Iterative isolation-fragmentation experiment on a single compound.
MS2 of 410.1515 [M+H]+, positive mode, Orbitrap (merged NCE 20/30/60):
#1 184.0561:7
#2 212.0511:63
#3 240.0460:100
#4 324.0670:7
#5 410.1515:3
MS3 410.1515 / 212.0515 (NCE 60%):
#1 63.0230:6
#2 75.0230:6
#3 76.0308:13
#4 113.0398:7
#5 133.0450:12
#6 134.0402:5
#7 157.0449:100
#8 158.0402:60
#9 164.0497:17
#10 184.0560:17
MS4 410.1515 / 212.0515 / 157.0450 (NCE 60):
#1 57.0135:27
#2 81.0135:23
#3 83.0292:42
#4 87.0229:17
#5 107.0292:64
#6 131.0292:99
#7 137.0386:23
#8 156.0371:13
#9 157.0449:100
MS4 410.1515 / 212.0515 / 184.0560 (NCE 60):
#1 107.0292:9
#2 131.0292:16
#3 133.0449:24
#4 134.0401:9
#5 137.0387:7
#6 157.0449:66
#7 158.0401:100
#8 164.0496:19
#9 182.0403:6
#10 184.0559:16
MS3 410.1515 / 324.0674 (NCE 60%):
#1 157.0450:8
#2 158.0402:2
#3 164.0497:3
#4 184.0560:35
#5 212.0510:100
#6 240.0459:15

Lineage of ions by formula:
C22H21FN3O4+, minus C9H14N2O3 gives C13H7FNO+, minus C2HNO gives C11H6F+
C22H21FN3O4+, minus C9H14N2O3 gives C13H7FNO+, minus CO gives C12H7FN+
Question: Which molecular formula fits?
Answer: C22H20FN3O4
Question: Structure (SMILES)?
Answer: O=C(c1ccc(-c2nc3ccc(F)cc3o2)cc1)N1CCN(C(=O)C2(O)CC2)CC1
